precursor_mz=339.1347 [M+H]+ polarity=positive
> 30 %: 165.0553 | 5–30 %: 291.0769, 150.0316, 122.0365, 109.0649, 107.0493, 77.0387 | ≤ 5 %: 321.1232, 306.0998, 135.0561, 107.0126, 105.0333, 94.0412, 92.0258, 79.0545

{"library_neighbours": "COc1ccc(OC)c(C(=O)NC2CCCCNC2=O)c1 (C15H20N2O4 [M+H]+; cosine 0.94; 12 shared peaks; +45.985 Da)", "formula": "C19H18N2O4", "fragments": "165.0553 C9H9O3+; 122.0365 C7H6O2+; 107.0493 C7H7O+", "diagnostic_ions": "77.0387 = phenyl", "smiles": "O(C)c1ccnc2c(NC(=O)c3cc(OC)ccc3OC)cccc12", "instrument": "Bruker timsTOF Pro 2", "collision_energy": "40 eV", "ccs": "178.1"}
